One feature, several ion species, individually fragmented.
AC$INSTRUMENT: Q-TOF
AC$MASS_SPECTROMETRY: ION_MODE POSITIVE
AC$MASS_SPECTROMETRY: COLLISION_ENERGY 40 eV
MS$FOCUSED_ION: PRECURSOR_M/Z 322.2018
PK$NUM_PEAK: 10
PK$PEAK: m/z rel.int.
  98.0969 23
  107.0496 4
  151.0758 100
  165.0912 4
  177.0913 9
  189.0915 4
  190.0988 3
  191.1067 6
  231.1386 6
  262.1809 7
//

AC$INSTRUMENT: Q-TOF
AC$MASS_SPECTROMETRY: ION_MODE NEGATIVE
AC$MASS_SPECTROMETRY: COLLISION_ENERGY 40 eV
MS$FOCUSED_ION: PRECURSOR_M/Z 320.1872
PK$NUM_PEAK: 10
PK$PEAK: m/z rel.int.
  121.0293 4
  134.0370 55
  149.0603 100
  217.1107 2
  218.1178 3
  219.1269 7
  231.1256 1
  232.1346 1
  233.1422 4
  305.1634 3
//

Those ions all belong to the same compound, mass 321.1945 from 322.2018 as [M+H]+, 321.1945 from 320.1872 as [M-H]-.
So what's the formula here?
C18H27NO4
Q: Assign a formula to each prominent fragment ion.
from the [M-H]- precursor, 233.1422 C14H19NO2-; 219.1269 C13H17NO2-; 149.0603 C9H9O2-; 134.0370 C8H6O2-; 121.0293 C7H5O2-
What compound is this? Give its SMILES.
COc1ccc(CCC2CCCCN2CCC(=O)O)cc1OC
